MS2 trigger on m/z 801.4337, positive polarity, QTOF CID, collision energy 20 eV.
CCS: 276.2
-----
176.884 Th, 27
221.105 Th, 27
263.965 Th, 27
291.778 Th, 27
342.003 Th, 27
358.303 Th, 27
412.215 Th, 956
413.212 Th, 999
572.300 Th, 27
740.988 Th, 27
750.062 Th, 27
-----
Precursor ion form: [2M+Na]+. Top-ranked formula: C20H28FN5O2. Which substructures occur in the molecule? alcohol, tertiary amine, benzene ring, pyrrolidine, aryl fluoride. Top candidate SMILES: OCC1(Cc2ccc(F)cc2)CCN(Cc2nnnn2CC2CCOCC2)C1.
